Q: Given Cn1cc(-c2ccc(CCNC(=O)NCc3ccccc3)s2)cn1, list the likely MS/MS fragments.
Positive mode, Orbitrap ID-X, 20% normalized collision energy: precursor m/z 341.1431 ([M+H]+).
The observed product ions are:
91.054 = 7 C7H7+
108.081 = 5 C7H10N+
191.064 = 100 C10H11N2S+
208.090 = 17 C10H14N3S+
234.070 = 11 C11H12N3OS+
281.111 = 3
324.117 = 3 C18H18N3OS+
341.143 = 4 C18H21N4OS+
